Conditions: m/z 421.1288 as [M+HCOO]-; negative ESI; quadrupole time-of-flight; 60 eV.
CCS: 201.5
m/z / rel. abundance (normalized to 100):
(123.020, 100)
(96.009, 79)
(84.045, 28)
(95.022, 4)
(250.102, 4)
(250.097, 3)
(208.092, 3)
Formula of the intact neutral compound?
C18H21ClN4O3
Give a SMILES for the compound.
NC(=O)c1cc(CNC(=O)N2CCC(C)(c3ccc(Cl)cc3)CC2)on1
Identify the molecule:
N-[(3-carbamoyl-1,2-oxazol-5-yl)methyl]-4-(4-chlorophenyl)-4-methylpiperidine-1-carboxamide
